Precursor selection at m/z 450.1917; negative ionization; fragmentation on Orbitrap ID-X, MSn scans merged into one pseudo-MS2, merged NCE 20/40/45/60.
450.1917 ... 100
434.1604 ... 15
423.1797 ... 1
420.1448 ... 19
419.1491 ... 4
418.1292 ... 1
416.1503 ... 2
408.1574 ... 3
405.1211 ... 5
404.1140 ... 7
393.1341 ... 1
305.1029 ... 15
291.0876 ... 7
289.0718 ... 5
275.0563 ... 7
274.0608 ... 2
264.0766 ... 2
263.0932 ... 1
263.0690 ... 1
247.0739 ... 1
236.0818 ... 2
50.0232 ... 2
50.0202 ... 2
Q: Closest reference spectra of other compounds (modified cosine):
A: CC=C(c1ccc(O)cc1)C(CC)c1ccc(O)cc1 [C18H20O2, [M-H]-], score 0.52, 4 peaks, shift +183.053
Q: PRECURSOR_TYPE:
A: [M-H]-
Q: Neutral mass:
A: 451.2008
Q: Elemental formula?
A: C27H25N5O2
Q: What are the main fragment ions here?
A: 434.1604 C26H20N5O2-, 420.1448 C25H18N5O2-, 305.1029 C17H13N4O2-
Q: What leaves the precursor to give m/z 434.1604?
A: CH4
Q: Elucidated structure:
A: COc1ccc2c(Nc3cc(NC(=O)c4cccc(C(C)(C)C#N)c4)ccc3C)ncnc2c1
